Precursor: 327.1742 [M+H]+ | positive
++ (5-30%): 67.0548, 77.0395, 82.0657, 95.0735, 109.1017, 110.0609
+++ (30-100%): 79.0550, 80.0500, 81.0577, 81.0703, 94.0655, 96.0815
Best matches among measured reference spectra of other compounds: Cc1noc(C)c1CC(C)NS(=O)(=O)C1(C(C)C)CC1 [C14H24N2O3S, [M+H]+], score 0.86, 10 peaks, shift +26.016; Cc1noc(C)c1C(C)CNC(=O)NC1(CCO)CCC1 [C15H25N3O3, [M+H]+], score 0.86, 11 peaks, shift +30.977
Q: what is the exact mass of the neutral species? 326.1664
Anyone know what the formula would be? C16H26N2O3S
Determine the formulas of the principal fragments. 96.0815 C6H10N+; 81.0577 C5H7N+; 79.0550 C6H7+
Resolved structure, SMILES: Cc1noc(C)c1CC(C)NS(=O)(=O)CC1CC2CCC1C2
Any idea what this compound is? 1-{bicyclo[2.2.1]heptan-2-yl}-N-[1-(3,5-dimethyl-1,2-oxazol-4-yl)propan-2-yl]methanesulfonamide
Instrument: Bruker timsTOF Pro 2
Collision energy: 60 eV
Collision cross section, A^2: 178.1
